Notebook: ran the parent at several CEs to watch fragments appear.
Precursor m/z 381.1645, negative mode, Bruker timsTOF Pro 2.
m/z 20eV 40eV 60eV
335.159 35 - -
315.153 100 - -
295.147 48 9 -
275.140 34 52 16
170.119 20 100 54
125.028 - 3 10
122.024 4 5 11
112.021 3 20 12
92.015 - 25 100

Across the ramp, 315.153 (C15H21F2N2O3-) is the base peak at the low end and 92.015 (C5H2NO-) at the high end.
1. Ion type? [M+HCOO]-
2. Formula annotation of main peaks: 335.159 C15H22F3N2O3-, 315.153 C15H21F2N2O3-, 275.140 C15H19N2O3-, 170.119 C9H16NO2-, 122.024 C6H4NO2-, 112.021 C5H3FNO-, 92.015 C5H2NO-
3. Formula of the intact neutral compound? C15H23F3N2O3
4. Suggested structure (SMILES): CC(C)(C(=O)N1CC(C(N)=O)C(C(F)(F)F)C1)C1CCOCC1
5. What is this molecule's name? (3S,4S)-1-[2-methyl-2-(oxan-4-yl)propanoyl]-4-(trifluoromethyl)pyrrolidine-3-carboxamide
